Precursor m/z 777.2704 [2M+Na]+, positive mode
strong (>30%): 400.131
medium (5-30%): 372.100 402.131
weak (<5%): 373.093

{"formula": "C18H23N3O4S", "precursor_ion": "C36H46N6NaO8S2+", "instrument": "Bruker timsTOF Pro 2", "collision_energy": "60 eV", "ccs": "259.6"}
